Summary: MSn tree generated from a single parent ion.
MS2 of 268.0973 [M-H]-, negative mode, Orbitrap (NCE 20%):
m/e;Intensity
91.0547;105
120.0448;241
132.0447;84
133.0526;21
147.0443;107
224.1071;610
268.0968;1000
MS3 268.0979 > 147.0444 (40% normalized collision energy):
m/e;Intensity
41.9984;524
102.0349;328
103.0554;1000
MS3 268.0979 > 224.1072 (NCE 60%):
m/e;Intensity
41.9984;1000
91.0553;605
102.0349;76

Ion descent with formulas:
C16H14NO3- -(C7H7NO)-> C9H7O2-
C16H14NO3- -(CO2)-> C15H14NO-
Question: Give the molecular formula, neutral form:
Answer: C16H15NO3
Question: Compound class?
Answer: Organic acids and derivatives > Carboxylic acids and derivatives
Question: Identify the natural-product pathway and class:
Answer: Amino acids and Peptides; Small peptides
Question: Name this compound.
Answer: N-Benzoyl-l-phenylalanine
Question: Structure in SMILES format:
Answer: O=C(NC(Cc1ccccc1)C(=O)O)c1ccccc1
Question: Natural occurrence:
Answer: Penicillium brevicompactum
